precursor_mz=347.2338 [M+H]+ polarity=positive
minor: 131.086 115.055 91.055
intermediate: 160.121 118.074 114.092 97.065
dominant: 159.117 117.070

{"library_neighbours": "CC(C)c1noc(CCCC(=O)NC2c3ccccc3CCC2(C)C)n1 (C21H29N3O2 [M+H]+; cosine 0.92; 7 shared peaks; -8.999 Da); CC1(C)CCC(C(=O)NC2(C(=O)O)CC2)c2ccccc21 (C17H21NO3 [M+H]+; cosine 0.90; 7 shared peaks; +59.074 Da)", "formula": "C20H30N2O3", "fragments": "159.117 C12H15+; 131.086 C10H11+; 117.070 C9H9+; 114.092 C6H12NO+; 97.065 C6H9O+", "rdbe": "7", "smiles": "COC1(CNC(=O)NC2c3ccccc3CCC2(C)C)CCOCC1", "name": "1-(2,2-dimethyl-1,2,3,4-tetrahydronaphthalen-1-yl)-3-[(4-methoxyoxan-4-yl)methyl]urea", "instrument": "Bruker timsTOF Pro 2", "collision_energy": "40 eV", "ccs": "182.2"}
